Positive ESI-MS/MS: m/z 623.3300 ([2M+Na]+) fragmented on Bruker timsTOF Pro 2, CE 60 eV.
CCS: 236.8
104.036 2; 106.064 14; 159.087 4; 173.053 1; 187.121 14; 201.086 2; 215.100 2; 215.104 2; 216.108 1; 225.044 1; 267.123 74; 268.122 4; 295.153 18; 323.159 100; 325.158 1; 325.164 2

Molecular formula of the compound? C15H20N6O. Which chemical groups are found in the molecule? amide, pyrrolidine, pyrazole. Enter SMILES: c1c(C2CC2)nnn1CC1CCCN1C(=O)Cc1ccn[nH]1.
